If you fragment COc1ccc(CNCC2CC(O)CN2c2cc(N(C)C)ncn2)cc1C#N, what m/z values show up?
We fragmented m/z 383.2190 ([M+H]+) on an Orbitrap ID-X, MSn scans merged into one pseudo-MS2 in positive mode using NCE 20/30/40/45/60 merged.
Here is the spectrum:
[383.2185 = 293; 221.1399 = 1000; 203.1292 = 184; 177.1136 = 34; 163.0978 = 103; 162.0900 = 25; 151.0978 = 40; 146.0600 = 230; 123.0791 = 21; 119.0488 = 21; 95.0603 = 70; 91.0542 = 93; 65.0385 = 36; 51.0230 = 33]
